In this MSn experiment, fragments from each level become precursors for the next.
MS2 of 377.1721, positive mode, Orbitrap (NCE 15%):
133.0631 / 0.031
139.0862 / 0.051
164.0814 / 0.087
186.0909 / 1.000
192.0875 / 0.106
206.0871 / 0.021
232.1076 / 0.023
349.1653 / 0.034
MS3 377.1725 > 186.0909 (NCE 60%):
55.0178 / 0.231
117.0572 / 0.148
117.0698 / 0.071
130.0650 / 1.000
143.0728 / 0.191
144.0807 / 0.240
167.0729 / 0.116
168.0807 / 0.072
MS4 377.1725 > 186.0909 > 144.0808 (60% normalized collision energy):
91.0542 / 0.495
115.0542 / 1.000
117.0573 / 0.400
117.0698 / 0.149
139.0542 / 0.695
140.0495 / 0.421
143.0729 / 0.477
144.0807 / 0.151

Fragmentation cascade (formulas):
C20H21N6O2+ -(C8H9N5O)-> C12H12NO+ -(C2H2O)-> C10H10N+
ADDUCT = [M+H]+
FORMULA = C20H20N6O2
SMILES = COc1ccc(NC(=O)CCCc2c[nH]c3ccccc23)cc1-n1cnnn1
NAME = 4-(1H-indol-3-yl)-N-[4-methoxy-3-(1H-tetrazol-1-yl)phenyl]butanamide
